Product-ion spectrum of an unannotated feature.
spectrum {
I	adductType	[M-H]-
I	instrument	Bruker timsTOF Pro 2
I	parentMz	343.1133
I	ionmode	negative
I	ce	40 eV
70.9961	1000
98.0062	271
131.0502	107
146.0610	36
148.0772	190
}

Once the [M-H]- adduct is accounted for, M = 343.1133 + 1.0073 = 344.1206 Da.
Accurate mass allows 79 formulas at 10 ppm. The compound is C18H20N2O3S (+3.2 ppm, 10 rings plus double bonds).
Interpreting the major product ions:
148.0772 C9H10NO-, loss of C9H9NO2S
146.0610 C9H8NO-, loss of C9H11NO2S
131.0502 C9H7O-, loss of C9H12N2O2S
98.0062 C4H4NS-, loss of C14H15NO3
Substructure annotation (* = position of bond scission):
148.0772 *NC(=O)CCc1ccc(*)cc1
146.0610 *NC(=O)CCc1ccc(*)cc1
98.0062 *c1nc(C)cs1
Confirmed: Cc1csc(C(NC(=O)CCc2ccc(C(=O)O)cc2)C2CC2)n1 (C18H20N2O3S).
